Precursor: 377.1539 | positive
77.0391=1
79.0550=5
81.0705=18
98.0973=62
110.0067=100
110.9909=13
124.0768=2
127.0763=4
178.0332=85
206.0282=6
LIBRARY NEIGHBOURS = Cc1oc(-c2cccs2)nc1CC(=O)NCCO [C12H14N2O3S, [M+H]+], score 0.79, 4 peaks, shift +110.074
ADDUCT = [M+H]+
NEUTRAL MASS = 376.1457
FORMULA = C19H24N2O4S
FRAGMENTS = 178.0332 C9H8NOS+; 98.0973 C6H12N+; 81.0705 C6H9+
RDBE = 9
SMILES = CCOC(=O)C1(NC(=O)Cc2nc(-c3cccs3)oc2C)CCCCC1
NAME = ethyl 1-{2-[5-methyl-2-(thiophen-2-yl)-1,3-oxazol-4-yl]acetamido}cyclohexane-1-carboxylate
INSTRUMENT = Bruker timsTOF Pro 2
COLLISION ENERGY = 60 eV
CCS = 190.3
